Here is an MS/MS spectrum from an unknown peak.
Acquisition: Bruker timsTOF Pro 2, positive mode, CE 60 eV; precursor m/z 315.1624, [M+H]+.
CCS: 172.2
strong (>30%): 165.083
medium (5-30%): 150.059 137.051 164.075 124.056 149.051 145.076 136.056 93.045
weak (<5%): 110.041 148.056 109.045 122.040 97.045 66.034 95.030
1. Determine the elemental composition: C17H19FN4O
2. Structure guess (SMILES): CCCN1CCN(C(=O)c2cnc(C)cn2)c2cc(F)ccc21
